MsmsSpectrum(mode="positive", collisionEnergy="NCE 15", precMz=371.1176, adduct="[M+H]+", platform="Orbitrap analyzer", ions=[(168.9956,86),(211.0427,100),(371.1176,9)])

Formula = C18H18N4O3S
Rdbe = 12
Smiles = CC(C)S(=O)(=O)c1ccccc1C(=O)Nc1cccc(-c2ncn[nH]2)c1
Name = 2-(propane-2-sulfonyl)-N-[3-(4H-1,2,4-triazol-3-yl)phenyl]benzamide
